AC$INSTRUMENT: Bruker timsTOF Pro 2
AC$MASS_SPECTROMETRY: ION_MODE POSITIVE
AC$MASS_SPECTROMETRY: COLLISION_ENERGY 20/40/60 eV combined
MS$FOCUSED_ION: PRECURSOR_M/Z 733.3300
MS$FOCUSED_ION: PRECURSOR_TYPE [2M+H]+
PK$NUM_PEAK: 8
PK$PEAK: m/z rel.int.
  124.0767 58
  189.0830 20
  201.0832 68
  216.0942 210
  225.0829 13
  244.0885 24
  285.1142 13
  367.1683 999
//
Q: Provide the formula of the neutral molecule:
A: C19H19FN6O
Q: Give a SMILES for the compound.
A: O=C(c1cn(C2CCC2)nn1)N1CCc2c(ncn2-c2ccc(F)cc2)C1
Q: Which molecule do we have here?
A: 1-cyclobutyl-4-[1-(4-fluorophenyl)-1H,4H,5H,6H,7H-imidazo[4,5-c]pyridine-5-carbonyl]-1H-1,2,3-triazole
